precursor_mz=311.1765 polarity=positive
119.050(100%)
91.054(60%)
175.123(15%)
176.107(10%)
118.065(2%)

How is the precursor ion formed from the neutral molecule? [M+H]+
What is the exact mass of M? 310.1681
Write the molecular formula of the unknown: C19H22N2O2
Q: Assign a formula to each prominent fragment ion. 176.107 C11H14NO+, 175.123 C11H15N2+, 119.050 C8H7O+, 91.054 C7H7+
Deduced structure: c1(C(=O)NC(C)CNC(=O)c2cccc(C)c2)cccc(C)c1
MS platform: Bruker timsTOF Pro 2
Which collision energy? 40 eV
CCS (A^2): 183.0
